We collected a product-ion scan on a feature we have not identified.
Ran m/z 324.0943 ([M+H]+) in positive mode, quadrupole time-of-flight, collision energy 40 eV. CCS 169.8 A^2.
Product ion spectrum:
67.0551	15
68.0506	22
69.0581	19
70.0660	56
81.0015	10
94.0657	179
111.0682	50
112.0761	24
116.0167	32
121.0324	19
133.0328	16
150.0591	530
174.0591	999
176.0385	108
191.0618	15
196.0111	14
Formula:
C12H21NO5S2
Connectivity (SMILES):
CS(=O)(=O)C1CCN(C(=O)CS(=O)(=O)C2CCCC2)C1
